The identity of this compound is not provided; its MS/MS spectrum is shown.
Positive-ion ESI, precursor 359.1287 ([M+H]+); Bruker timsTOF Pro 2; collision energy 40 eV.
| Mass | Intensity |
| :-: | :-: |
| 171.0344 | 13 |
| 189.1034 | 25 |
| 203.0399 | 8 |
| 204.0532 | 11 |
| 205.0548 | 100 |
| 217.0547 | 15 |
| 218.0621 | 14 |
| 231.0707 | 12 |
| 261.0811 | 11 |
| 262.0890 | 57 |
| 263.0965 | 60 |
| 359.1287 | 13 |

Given [M+H]+, one obtains M = 359.1287 - 1.0073 = 358.1214 Da.
formula_candidates=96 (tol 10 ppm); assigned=C16H18N6O2S; error=+0.6 ppm; rdbe=11
Main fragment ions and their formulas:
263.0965 C12H15N4OS+, loss of C4H4N2O
261.0811 C12H13N4OS+, loss of C4H6N2O
231.0707 C11H11N4S+, loss of C5H8N2O2
217.0547 C10H9N4S+, loss of C6H10N2O2
205.0548 C9H9N4S+, loss of C7H10N2O2
Verdict: N1(c2nnc(SCc3noc(C)n3)n2-c2ccccc2)CCOCC1 (formula C16H18N6O2S).
